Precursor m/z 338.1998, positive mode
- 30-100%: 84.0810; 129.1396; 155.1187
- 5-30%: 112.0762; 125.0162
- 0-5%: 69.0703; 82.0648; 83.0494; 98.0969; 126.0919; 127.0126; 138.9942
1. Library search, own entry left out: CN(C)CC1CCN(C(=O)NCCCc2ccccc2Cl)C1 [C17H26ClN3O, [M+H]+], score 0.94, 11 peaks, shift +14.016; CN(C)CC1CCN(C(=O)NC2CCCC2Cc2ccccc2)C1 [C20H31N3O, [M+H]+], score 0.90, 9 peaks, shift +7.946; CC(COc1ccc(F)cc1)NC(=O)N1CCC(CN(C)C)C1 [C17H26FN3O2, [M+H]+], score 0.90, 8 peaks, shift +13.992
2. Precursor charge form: [M+H]+
3. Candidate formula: C18H28ClN3O
4. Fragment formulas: 155.1187 C8H15N2O+, 129.1396 C7H17N2+, 84.0810 C5H10N+
5. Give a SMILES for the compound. C(C1CCN(C(=O)NCC(C)(C)c2ccccc2Cl)C1)N(C)C
6. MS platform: Bruker timsTOF Pro 2
7. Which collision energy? 40 eV
8. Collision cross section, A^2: 174.8
